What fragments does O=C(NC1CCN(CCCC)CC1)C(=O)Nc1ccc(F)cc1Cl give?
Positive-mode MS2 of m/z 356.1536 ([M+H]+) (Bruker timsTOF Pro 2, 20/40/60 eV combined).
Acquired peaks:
70.065 32
84.081 134
96.081 28
98.097 294
127.088 26
138.128 43
140.144 486
183.150 509
356.154 999
